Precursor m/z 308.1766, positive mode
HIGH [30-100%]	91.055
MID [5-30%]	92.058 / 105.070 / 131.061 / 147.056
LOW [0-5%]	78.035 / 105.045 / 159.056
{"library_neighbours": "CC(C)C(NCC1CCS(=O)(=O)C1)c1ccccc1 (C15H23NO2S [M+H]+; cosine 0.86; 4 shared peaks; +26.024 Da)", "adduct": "[M+H]+", "formula": "C19H21N3O", "fragments": "147.056 C8H7N2O+, 131.061 C8H7N2+, 91.055 C7H7+", "smiles": "CC(C)C(NCc1cc(=O)n2ccccc2n1)c1ccccc1", "name": "2-{[(2-methyl-1-phenylpropyl)amino]methyl}-4H-pyrido[1,2-a]pyrimidin-4-one", "instrument": "Bruker timsTOF Pro 2", "collision_energy": "60 eV", "ccs": "172.3"}
